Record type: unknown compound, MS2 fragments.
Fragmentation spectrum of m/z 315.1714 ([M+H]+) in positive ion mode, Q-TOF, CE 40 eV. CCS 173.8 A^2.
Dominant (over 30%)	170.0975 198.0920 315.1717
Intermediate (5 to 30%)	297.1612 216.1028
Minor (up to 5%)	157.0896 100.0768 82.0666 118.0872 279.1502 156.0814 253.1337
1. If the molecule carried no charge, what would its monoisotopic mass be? 314.1630
2. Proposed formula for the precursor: C18H23N2O3+
3. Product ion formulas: 297.1612 C18H21N2O2+; 198.0920 C13H12NO+; 170.0975 C12H12N+; 157.0896 C11H11N+; 100.0768 C5H10NO+
4. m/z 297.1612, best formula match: C18H21N2O2+
5. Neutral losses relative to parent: H2O (water) to 297.1612
6. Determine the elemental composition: C18H22N2O3
7. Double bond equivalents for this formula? 9
8. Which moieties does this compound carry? amide, alcohol, benzene ring, pyridine, piperidine
9. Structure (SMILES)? Cc1nc2ccccc2c(C)c1CC(=O)N1CC(O)CC(O)C1
